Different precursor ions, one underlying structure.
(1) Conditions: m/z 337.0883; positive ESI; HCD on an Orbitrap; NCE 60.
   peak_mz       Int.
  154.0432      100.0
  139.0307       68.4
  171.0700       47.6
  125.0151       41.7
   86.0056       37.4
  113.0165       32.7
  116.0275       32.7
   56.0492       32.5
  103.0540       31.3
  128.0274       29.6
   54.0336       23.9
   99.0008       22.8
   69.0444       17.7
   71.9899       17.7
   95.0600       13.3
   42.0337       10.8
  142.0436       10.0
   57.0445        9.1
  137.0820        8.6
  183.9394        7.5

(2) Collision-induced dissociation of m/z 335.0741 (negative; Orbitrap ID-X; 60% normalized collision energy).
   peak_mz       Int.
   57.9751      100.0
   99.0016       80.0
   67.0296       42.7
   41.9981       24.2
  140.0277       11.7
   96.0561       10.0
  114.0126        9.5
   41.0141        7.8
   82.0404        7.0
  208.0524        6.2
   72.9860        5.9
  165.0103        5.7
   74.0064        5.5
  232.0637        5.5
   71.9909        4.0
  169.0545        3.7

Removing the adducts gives 336.0810 from 337.0883 as [M+H]+, 336.0814 from 335.0741 as [M-H]-.
formula	C15H17ClN4OS
fragments	from the [M+H]+ precursor, 171.0700 C6H11N4S+, 154.0432 C6H8N3S+, 139.0307 C8H8Cl+, 125.0151 C7H6Cl+, 113.0165 C4H5N2S+
smiles	Cc1nnc(N2CC(NC(=O)CCc3cccc(Cl)c3)C2)s1
